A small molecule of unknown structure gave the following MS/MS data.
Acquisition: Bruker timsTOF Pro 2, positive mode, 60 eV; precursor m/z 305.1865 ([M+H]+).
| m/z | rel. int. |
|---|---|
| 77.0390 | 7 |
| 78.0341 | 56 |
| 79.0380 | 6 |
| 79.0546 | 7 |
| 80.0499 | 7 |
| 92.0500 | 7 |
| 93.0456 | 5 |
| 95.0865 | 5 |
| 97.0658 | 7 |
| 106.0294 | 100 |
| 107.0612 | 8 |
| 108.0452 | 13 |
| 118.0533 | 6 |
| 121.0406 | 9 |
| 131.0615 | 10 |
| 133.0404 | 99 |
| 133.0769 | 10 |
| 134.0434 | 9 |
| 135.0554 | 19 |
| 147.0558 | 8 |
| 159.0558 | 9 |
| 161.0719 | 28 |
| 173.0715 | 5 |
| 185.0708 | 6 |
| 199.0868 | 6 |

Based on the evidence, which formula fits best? C17H24N2O3. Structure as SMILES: CC(C)OC(=O)c1cccnc1N1CCC2OCCCC2C1. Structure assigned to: propan-2-yl 2-{octahydro-2H-pyrano[3,2-c]pyridin-6-yl}pyridine-3-carboxylate.
